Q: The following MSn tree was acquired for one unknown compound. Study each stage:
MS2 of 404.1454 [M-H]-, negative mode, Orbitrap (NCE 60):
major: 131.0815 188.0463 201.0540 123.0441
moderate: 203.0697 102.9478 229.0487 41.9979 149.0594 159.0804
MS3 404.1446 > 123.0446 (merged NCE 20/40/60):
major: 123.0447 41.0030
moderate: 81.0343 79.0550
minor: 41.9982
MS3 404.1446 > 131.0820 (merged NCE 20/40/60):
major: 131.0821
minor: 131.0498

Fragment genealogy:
C19H22N3O7- -(C14H11NO5)-> C5H11N2O2-
1. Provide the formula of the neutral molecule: C19H23N3O7
2. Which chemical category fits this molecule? Carboxylic acids and derivatives / Amino acids, peptides, and analogues
3. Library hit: EiM07-28518
4. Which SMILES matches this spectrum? N(C(=O)Cc1c(C)c2c(O)cc(C)cc2oc1=O)C(CCCNC(N)=O)C(=O)O
